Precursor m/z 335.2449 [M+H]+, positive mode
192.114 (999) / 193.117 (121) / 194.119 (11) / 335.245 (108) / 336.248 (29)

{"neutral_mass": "334.2369", "candidate_formulas": "C15H31FN4O3 (-1.2 ppm), C18H30N4O2 (+2.2 ppm), C13H31ClN8 (+4.8 ppm), C15H34N4O2S (-7.9 ppm); 13 CHNOPSFCl formulas within 10 ppm", "formula": "C18H30N4O2", "fragments": "192.114 C10H14N3O+", "groups": "urea, morpholine, imidazole", "smiles": "CC(C)CC1COCCN1C(=O)NCCc1cn2c(n1)CCCC2", "instrument": "Bruker timsTOF Pro 2", "collision_energy": "20 eV", "ccs": "187.3"}
